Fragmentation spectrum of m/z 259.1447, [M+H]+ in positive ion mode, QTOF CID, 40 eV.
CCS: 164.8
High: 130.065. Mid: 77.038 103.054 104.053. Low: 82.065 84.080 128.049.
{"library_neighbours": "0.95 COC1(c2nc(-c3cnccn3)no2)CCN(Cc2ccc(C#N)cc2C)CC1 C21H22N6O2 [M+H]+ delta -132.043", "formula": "C15H18N2O2", "fragments": "130.065 C9H8N+; 103.054 C8H7+; 84.080 C5H10N+; 77.038 C6H5+", "diagnostic_ions": "77.038 = phenyl", "smiles": "Cc1ccc(CN2CCCC2(C)C(=O)O)cc1C#N"}
